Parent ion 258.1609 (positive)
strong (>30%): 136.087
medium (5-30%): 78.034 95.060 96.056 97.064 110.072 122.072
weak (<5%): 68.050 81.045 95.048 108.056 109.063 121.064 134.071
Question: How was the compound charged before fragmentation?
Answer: [M+H]+
Question: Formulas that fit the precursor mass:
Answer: C12H20FN3O2 (-1.3 ppm), C15H19N3O (+3.2 ppm), C9H21F2N3O3 (-5.7 ppm); 9 CHNOPSFCl formulas within 10 ppm
Question: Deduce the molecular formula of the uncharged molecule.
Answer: C15H19N3O
Question: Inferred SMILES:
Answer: CCc1ccccc1OCc1nnc2n1CCCC2
Question: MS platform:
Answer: Bruker timsTOF Pro 2
Question: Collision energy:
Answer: 60 eV
Question: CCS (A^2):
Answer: 162.4
